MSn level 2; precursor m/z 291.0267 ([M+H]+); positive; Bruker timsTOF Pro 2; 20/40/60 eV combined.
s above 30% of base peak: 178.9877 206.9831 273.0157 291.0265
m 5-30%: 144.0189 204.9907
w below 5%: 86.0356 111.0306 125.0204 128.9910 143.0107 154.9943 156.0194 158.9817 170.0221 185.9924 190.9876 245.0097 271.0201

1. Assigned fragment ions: 273.0157 C10H5ClF3N4+, 271.0201 C10H6ClF2N4O+, 206.9831 C8H3ClF3O+, 178.9877 C7H3ClF3+, 143.0107 C7H2F3+
2. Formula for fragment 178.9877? C7H3ClF3+
3. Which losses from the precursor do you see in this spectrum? H2O (water) to 273.0157, FH (hydrogen fluoride) to 271.0201
4. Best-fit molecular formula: C10H6ClF3N4O
5. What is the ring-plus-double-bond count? 8
6. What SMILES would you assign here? O=C(Nc1nnc[nH]1)c1cc(Cl)cc(C(F)(F)F)c1
